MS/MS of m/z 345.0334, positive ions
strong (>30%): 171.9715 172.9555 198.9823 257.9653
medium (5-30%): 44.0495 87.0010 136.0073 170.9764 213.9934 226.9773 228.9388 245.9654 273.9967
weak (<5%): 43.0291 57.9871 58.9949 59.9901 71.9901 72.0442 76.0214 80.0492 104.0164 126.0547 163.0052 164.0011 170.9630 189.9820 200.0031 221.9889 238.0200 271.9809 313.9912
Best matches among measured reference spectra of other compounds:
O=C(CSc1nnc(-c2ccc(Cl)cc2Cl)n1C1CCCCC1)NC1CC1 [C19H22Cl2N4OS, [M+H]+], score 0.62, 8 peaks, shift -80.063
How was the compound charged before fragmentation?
[M+H]+
Formula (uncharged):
C13H14Cl2N4OS
Formula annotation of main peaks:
273.9967 C10H10Cl2N3S+; 257.9653 C9H6Cl2N3S+; 245.9654 C8H6Cl2N3S+; 228.9388 C8H3Cl2N2S+; 213.9934 C8H6Cl2N3+; 72.0442 C3H6NO+; 58.9949 C2H3S+; 44.0495 C2H6N+
Rings/DBs:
8
Which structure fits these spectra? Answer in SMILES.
CCn1c(SCC(=O)NC)nnc1-c1ccc(Cl)cc1Cl
Which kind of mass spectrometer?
Orbitrap ID-X
CE:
NCE 60
